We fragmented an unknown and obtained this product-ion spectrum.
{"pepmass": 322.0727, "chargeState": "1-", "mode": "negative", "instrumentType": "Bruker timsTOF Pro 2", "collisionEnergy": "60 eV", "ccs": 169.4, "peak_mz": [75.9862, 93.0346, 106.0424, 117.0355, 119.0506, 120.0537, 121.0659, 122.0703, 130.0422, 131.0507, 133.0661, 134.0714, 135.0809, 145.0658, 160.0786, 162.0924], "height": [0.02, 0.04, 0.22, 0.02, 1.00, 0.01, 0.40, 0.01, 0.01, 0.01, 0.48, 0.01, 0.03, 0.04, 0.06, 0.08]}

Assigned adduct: [M-H]-. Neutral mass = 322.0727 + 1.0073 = 323.0800 Da.
formula_candidates=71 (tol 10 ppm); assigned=C13H16F3NO3S; error=-1.0 ppm; rdbe=5
Fragment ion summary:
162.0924 C10H12NO-, loss of C3H3F3O2S
145.0658 C10H9O-, loss of C3H6F3NO2S
135.0809 C9H11O-, loss of C4H4F3NO2S
133.0661 C9H9O-, loss of C4H6F3NO2S
121.0659 C8H9O-, loss of C5H6F3NO2S
119.0506 C8H7O-, loss of C5H8F3NO2S
106.0424 C7H6O-, loss of C6H9F3NO2S
93.0346 C6H5O-, loss of C7H10F3NO2S
Formula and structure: C13H16F3NO3S; O=S(=O)(CCC(F)(F)F)NCC1Oc2ccccc2C1C
